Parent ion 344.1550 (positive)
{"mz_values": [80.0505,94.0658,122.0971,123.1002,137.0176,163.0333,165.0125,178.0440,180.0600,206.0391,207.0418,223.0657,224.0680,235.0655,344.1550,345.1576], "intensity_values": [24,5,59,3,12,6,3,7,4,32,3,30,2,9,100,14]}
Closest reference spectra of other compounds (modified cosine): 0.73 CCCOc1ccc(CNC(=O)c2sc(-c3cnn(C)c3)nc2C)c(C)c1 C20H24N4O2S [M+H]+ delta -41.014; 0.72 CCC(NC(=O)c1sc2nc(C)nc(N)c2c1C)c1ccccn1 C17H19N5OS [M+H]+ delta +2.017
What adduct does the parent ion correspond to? [M+H]+
State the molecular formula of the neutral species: C17H21N5OS
What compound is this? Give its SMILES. CCCn1ccc(CNC(=O)c2sc3nc(C)nc(N)c3c2C)c1
Which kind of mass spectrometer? Bruker timsTOF Pro 2
Collision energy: 20/40/60 eV combined
Collision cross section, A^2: 194.2
